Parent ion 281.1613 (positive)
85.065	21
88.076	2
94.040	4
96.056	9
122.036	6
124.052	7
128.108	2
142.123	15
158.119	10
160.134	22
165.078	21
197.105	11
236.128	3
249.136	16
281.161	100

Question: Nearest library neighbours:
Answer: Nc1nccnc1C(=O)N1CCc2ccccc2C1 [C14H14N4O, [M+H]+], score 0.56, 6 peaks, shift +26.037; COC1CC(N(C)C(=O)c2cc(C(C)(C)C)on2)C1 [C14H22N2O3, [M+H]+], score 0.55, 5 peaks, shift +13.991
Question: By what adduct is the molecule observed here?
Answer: [M+H]+
Question: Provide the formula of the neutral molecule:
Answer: C13H20N4O3
Question: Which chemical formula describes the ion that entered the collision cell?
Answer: C13H21N4O3+
Question: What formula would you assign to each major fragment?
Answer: 249.136 C12H17N4O2+, 165.078 C7H9N4O+, 160.134 C8H18NO2+, 142.123 C8H16NO+, 85.065 C5H9O+
Question: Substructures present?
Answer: amide, methoxy
Question: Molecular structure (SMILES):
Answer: c1(C(=O)N(CCOC)C2CCOC2C)nccnc1N
Question: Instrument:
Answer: Bruker timsTOF Pro 2
Question: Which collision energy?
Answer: 20 eV
Question: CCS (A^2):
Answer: 164.2
